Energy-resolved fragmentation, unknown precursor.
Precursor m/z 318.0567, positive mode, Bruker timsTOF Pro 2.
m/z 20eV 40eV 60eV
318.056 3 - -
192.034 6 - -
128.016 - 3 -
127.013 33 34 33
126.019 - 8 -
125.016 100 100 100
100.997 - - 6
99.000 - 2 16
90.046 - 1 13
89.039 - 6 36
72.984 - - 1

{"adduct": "[M+H]+", "formula": "C13H16ClNO4S", "smiles": "O=C(CN1CCS(=O)(=O)CC1)OCc1ccccc1Cl"}
